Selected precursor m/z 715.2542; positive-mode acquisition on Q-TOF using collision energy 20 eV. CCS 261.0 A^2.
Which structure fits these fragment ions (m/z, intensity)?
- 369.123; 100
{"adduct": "[2M+Na]+", "formula": "C18H19FN2O4"}
